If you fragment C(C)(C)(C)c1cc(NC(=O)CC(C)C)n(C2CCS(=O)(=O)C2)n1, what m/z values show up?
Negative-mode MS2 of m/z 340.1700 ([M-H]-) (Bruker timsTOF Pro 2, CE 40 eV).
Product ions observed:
138.1040 (1000) C7H12N3-
222.1588 (456)
223.1685 (67)
CCS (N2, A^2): 197.5
